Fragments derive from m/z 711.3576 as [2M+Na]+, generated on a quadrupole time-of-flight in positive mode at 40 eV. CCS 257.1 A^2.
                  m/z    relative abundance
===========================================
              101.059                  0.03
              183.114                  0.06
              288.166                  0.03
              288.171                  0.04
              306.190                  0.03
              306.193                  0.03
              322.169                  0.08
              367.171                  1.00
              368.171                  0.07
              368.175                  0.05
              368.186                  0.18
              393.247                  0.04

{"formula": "C18H24N4O3", "smiles": "CN(C)c1cc(CNC(=O)CN2C(=O)C3CCCCC3C2=O)ccn1"}
